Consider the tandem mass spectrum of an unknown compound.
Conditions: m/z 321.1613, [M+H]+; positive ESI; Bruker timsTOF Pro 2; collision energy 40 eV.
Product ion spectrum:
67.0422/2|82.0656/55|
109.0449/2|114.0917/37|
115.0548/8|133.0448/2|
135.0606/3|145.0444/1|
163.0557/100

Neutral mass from [M+H]+: 321.1613 - 1.0073 = 320.1540 Da.
Neutral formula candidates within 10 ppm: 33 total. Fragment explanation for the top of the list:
C17H21FN2O3 +1.3 ppm, 100%
C20H20N2O2 +4.8 ppm, 96%
C13H17FN8O +9.6 ppm, 100%
Coverage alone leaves C17H21FN2O3 and C13H17FN8O tied. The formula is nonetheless C17H21FN2O3 (+1.3 ppm, RDBE 8).
Sub-formulas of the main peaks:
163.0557 C10H8FO+, loss of C7H14N2O2
135.0606 C9H8F+, loss of C8H14N2O3
114.0917 C6H12NO+, loss of C11H10FNO2
82.0656 C5H8N+, loss of C12H14FNO3
Possible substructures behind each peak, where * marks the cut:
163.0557 *Cc1oc2ccc(F)cc2c1C
114.0917 *C1CC(OC)CN1C
82.0656 *C1CC(*)N(C)C1
Solution: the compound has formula C17H21FN2O3 and SMILES COC1CC(C(=O)NCc2oc3ccc(F)cc3c2C)N(C)C1.
